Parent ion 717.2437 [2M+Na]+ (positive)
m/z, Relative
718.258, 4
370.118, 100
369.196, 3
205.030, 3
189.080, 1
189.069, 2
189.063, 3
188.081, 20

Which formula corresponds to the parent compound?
C17H18FN3O4
Determine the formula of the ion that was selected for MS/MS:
C34H36F2N6NaO8+
Assigned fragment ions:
370.118 C17H18FN3NaO4+
Compound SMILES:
COc1ccc(C(NC(=O)c2n[nH]c3c2CCCC3)C(=O)O)cc1F
Which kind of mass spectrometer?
Bruker timsTOF Pro 2
Energy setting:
20/40/60 eV combined
Collision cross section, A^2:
259.8
